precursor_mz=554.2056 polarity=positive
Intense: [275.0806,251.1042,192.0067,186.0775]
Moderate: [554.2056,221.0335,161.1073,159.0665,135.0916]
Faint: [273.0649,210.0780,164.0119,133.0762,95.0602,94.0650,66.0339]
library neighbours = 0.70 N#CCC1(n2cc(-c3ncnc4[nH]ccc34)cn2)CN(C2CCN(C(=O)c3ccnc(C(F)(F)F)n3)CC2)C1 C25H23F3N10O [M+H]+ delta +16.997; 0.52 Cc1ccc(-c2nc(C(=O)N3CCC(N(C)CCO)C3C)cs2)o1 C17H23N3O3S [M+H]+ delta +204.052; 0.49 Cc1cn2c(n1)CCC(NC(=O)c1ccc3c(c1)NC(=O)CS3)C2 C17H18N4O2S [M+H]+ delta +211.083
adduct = [M+H]+
formula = C26H23F4N9O
class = Organoheterocyclic compounds > Pyridines and derivatives > Pyridinecarboxylic acids and derivatives
smiles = C1N(C2CCN(C(=O)c3ccnc(C(F)(F)F)c3F)CC2)CC1(CC#N)n1cc(-c2ncnc3[nH]ccc23)cn1
name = Itacitinib
instrument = Orbitrap ID-X
collision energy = NCE 20/45/60 merged
